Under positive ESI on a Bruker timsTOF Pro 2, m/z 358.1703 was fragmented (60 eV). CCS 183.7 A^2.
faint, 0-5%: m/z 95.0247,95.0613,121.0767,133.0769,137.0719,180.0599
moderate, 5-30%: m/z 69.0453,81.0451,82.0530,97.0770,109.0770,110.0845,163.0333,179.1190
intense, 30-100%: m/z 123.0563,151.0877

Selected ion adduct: [M+H]+. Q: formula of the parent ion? C18H24N5OS+. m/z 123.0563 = C6H7N2O+. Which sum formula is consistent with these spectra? C18H23N5OS. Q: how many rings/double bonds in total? 10. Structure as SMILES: CCn1ccnc1C1OCCCC1Nc1nc(C)nc2scc(C)c12. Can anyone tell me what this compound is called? N-[(2S,3S)-2-(1-ethyl-1H-imidazol-2-yl)oxan-3-yl]-2,5-dimethylthieno[2,3-d]pyrimidin-4-amine.
